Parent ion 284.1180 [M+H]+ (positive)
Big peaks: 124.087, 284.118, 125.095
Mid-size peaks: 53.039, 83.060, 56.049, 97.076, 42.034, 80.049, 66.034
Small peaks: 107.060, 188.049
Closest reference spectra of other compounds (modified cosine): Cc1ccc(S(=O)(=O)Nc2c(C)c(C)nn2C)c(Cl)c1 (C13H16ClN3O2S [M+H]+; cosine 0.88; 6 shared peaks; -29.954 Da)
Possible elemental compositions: C19H13N3 (-0.8 ppm), C11H17N5O2S (+1.5 ppm), C9H19FN3O4P (+3.5 ppm); 12 CHNOPSFCl formulas within 5 ppm
Molecular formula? C11H17N5O2S
Precursor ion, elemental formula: C11H18N5O2S+
Best-matching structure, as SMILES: CCn1cc(S(=O)(=O)Nc2c(C)c(C)nn2C)cn1
Which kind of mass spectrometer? Orbitrap ID-X, MSn scans merged into one pseudo-MS2
Energy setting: NCE 20/30/40/60 merged
